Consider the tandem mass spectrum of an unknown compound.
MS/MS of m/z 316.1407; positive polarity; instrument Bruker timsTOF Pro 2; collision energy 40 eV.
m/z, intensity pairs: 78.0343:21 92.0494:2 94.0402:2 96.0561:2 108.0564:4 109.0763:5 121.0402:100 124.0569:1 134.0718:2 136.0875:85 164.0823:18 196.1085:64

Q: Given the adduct [M+H]+, what is the neutral mass? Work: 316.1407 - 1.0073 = 315.1334 Da.
10 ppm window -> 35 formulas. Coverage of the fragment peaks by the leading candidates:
C15H17N5O3 +0.9 ppm, 100%
C12H18FN5O4 -2.7 ppm, 100%
C10H18ClN9O +3.6 ppm, 100%
C9H18N9O2P +4.2 ppm, 100%
Rather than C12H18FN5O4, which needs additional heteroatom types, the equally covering C15H17N5O3 is selected (+0.9 ppm, RDBE 10).
Assign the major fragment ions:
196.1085 C9H14N3O2+, loss of C6H4N2O
164.0823 C8H10N3O+, loss of C7H8N2O2
136.0875 C7H10N3+, loss of C8H8N2O3
121.0402 C6H5N2O+, loss of C9H13N3O2
78.0343 C5H4N+, loss of C10H14N4O3
Structural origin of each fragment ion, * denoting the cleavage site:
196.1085 *c1nnc2n1CCC(C(=O)OC)CC2
136.0875 *c1nnc2n1CCC(*)CC2
121.0402 *C(=O)Nc1ccccn1
78.0343 *c1ccccn1
Conclusion: methyl 3-[(pyridin-2-yl)carbamoyl]-5H,6H,7H,8H,9H-[1,2,4]triazolo[4,3-a]azepine-7-carboxylate, C15H17N5O3, COC(=O)C1CCc2nnc(C(=O)Nc3ccccn3)n2CC1.
